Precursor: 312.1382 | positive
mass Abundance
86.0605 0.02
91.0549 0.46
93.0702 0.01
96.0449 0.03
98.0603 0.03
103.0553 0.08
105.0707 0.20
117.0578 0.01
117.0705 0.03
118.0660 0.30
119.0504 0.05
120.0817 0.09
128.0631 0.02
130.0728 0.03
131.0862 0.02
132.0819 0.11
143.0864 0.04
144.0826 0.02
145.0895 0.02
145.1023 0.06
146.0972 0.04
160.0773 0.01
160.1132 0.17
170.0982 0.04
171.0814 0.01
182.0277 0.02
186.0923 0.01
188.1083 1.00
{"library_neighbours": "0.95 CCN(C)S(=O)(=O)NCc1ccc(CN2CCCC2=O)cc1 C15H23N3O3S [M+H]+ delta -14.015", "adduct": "[M+H]+", "candidate_formulas": "C14H21N3O3S (+1.8 ppm), C12H26NO4PS (-3.5 ppm), C11H19F2N3O5 (+5.3 ppm), C14H18FN3O4 (+9.0 ppm); 34 CHNOPSFCl formulas within 10 ppm", "formula": "C14H21N3O3S", "precursor_ion": "C14H22N3O3S+", "fragments": "188.1083 C12H14NO+, 160.1132 C11H14N+, 132.0819 C9H10N+, 120.0817 C8H10N+, 118.0660 C8H8N+, 105.0707 C8H9+, 103.0553 C8H7+, 91.0549 C7H7+", "name": "1-[(4-{[(dimethylsulfamoyl)amino]methyl}phenyl)methyl]pyrrolidin-2-one", "smiles": "N1(Cc2ccc(CNS(=O)(=O)N(C)C)cc2)CCCC1=O", "instrument": "Bruker timsTOF Pro 2", "collision_energy": "40 eV", "ccs": "162.6"}
